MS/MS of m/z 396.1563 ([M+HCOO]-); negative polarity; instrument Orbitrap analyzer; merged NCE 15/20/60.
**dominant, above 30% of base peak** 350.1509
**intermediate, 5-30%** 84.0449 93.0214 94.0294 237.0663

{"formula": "C20H21N3O3", "smiles": "O=C1CCCN1CCC1CN(C(=O)c2cc[nH]c(=O)c2)c2ccccc21"}
